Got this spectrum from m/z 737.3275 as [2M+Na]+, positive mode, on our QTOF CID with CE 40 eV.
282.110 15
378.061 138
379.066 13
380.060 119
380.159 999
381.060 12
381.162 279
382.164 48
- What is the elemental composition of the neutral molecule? C19H23N3O4
- Rings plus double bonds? 10
- Propose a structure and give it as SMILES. C(C(=O)N1CCCC(O)(Cc2nc(C)no2)C1)c1ccc2c(c1)CCO2
